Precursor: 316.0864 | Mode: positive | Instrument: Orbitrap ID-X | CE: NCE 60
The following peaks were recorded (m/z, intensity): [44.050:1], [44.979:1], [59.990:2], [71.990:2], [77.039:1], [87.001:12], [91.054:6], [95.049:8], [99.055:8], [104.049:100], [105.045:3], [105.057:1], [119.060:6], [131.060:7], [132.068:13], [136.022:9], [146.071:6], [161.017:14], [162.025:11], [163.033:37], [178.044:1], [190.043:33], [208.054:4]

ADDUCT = [M+H]+
NEUTRAL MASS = 315.0790
PRECURSOR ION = C14H14N5O2S+
FORMULA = C14H13N5O2S
SMILES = Cc1cc(NC(=O)CSc2ncnn2-c2ccccc2)no1
